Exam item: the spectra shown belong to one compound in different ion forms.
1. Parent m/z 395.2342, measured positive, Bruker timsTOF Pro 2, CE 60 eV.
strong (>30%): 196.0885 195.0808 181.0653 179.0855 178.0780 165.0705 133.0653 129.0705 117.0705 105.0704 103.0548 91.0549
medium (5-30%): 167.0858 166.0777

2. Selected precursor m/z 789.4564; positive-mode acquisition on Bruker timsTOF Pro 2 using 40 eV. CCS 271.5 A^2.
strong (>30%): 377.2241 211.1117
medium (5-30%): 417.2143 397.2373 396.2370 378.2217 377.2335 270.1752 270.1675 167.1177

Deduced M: 394.2269 from 395.2342 as [M+H]+, 394.2246 from 789.4564 as [2M+H]+.
Question: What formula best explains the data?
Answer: C24H30N2O3
Question: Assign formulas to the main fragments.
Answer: from the [2M+H]+ precursor, 377.2241 C24H29N2O2+, 211.1117 C15H15O+, 167.1177 C9H15N2O+
Question: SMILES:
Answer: COc1ccc(C(Cc2ccccc2)NC(=O)N2CCC(O)(C3CC3)CC2)cc1
